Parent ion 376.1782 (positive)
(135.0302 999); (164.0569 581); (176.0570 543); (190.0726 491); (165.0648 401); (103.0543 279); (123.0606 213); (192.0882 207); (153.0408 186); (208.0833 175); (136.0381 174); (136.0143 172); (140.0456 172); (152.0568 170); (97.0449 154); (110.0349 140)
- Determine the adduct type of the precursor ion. [M+H]+
- Which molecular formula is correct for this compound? C18H22FN5O3
- Which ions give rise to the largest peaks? 190.0726 C8H8N5O+; 176.0570 C7H6N5O+; 164.0569 C6H6N5O+; 135.0302 C5H3N4O+; 103.0543 C8H7+
- In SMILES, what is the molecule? CC(C)(C)n1ncc2c(=O)[nH]c(NCC(O)COc3ccc(F)cc3)nc21
- Instrument: Orbitrap ID-X
- CE: 60% (normalized)
